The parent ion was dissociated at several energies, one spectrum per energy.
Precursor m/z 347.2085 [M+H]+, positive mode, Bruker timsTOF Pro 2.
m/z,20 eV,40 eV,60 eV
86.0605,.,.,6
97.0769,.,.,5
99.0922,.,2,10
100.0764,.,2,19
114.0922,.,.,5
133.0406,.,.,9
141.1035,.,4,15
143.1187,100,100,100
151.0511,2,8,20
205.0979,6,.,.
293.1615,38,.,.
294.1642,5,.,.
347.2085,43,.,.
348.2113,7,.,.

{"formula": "C18H26N4O3", "smiles": "O=C(NCc1ccnc(OCC2CC2)c1)N1CCN2CCOCC2C1"}
